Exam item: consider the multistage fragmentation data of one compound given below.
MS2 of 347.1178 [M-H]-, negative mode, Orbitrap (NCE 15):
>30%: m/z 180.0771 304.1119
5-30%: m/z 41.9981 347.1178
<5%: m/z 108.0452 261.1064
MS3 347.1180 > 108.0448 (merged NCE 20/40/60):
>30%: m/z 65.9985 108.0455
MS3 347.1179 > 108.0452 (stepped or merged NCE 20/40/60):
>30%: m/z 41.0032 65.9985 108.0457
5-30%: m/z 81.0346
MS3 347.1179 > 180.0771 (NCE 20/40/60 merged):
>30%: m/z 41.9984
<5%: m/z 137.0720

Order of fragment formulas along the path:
C16H19N4O3S- -(C8H9NOS)-> C8H10N3O2-
From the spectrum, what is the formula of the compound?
C16H20N4O3S
In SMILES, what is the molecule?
CC(Cc1ccsc1)NC(=O)NCc1cn(C2CC2)c(=O)[nH]c1=O
